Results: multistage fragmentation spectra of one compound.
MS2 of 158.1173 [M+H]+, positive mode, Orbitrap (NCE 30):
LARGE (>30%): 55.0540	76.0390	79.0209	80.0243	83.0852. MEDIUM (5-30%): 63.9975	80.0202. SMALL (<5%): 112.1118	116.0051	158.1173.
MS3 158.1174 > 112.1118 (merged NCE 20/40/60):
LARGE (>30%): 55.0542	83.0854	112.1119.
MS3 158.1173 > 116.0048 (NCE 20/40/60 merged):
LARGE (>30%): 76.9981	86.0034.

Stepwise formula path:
C8H16NO2+ -(CH2O2)-> C7H14N+
Formula	C8H15NO2
Smiles	O=C(O)CNC1CCCCC1
Name	N-cyclohexylglycine
